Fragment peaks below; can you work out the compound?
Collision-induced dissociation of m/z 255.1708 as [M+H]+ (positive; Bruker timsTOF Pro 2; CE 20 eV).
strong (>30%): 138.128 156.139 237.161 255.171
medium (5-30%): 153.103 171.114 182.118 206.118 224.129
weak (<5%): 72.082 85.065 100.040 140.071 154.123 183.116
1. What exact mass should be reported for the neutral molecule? 254.1630
2. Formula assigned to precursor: C13H23N2O3+
3. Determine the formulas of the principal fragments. 237.161 C13H21N2O2+, 182.118 C10H16NO2+, 171.114 C8H15N2O2+, 156.139 C9H18NO+, 138.128 C9H16N+
4. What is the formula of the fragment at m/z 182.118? C10H16NO2+
5. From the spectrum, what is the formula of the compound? C13H22N2O3
6. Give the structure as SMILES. CNC(=O)CC(=O)N1CC(C)(C)OC2CCCC21
